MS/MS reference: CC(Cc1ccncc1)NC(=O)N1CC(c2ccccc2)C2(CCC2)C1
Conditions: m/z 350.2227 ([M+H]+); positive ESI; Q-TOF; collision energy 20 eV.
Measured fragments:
94.0657 | 68 <C6H8N+>; 120.0813 | 1000 <C8H10N+>; 214.1232 | 46 <C14H16NO+>; 231.1497 | 216 <C14H19N2O+>; 257.1654 | 22 <C16H21N2O+>; 350.2233 | 94 <C22H28N3O+>
Collision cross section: 189.5
